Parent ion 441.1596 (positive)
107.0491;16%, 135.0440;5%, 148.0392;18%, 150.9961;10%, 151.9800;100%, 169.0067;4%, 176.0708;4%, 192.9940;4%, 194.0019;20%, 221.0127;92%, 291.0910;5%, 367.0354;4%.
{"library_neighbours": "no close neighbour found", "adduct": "[M+H]+", "candidate_formulas": "C22H24N4O4S (+1.1 ppm), C16H27Cl2F5N4 (-2.2 ppm), C18H32O8S2 (-3.5 ppm); 124 CHNOPSFCl formulas within 5 ppm", "formula": "C22H24N4O4S", "smiles": "CCOc1ccc(C(=O)Cn2nc3n(CCC(C)C)c(=O)c4sccc4n3c2=O)cc1", "instrument": "Orbitrap ID-X", "collision_energy": "60% (normalized)"}
